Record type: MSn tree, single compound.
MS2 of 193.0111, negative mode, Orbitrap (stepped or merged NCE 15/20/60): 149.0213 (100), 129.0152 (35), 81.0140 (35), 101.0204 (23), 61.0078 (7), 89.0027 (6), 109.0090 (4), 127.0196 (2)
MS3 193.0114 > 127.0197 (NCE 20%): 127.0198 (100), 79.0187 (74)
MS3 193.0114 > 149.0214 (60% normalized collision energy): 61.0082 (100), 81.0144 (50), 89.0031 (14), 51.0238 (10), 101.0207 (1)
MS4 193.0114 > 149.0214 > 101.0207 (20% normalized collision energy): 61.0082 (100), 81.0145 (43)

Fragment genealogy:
C7H4F3O3- -(CF2O)-> C6H4FO2-
C7H4F3O3- -(CO2)-> C6H4F3O- -(CHFO)-> C5H3F2-
Adduct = [M-H]-
Formula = C7H5F3O3
Smiles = O=C(O)Cc1cc(C(F)(F)F)co1
